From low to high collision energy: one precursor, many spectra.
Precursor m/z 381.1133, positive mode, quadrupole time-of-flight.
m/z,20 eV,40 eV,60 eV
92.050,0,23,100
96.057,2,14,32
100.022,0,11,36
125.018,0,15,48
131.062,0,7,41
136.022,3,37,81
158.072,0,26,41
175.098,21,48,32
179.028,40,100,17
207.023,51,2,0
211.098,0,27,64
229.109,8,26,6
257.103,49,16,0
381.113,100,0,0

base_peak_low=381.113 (C18H17N6O2S+); base_peak_high=92.050 (C6H6N+)
adduct	[M+H]+
fragments	229.109 C12H13N4O+; 211.098 C12H11N4+; 179.028 C8H7N2OS+; 175.098 C9H11N4+; 158.072 C9H8N3+; 125.018 C5H5N2S+; 96.057 C4H6N3+; 92.050 C6H6N+
formula	C18H16N6O2S
smiles	O=C(CCc1nc(-c2ccsc2)no1)Nc1ccn(Cc2ccncc2)n1
